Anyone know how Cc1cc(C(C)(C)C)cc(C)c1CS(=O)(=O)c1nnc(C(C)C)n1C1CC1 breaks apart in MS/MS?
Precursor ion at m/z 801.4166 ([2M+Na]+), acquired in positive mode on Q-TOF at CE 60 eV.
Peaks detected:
strong (>30%): 175.149 [C13H19+] 279.183 348.241
medium (5-30%): 239.152
weak (<5%): 92.048 105.043 174.101 [C8H13N3Na+]
Ion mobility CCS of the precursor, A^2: 285.0
